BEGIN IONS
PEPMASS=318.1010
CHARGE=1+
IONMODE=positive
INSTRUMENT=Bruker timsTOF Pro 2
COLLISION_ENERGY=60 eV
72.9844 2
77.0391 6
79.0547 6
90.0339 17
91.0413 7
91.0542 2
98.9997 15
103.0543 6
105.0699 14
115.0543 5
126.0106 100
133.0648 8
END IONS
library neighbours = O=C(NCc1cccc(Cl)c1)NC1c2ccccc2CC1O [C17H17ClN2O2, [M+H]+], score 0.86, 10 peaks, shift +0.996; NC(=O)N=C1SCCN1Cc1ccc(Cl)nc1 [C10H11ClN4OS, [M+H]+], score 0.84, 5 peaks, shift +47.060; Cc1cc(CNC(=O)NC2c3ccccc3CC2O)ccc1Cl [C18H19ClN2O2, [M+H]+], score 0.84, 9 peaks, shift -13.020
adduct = [M+H]+
neutral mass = 317.0931
candidate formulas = C16H16ClN3O2 (+2.0 ppm), C13H20Cl2F3N (+3.9 ppm), C8H21Cl2N7S (-6.0 ppm), C13H20ClN3O2S (-8.7 ppm); 55 CHNOPSFCl formulas within 10 ppm
formula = C16H16ClN3O2
fragments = 126.0106 C6H5ClN+, 105.0699 C8H9+, 90.0339 C6H4N+
smiles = O=C(NCc1ccc(Cl)cn1)NC1c2ccccc2CC1O
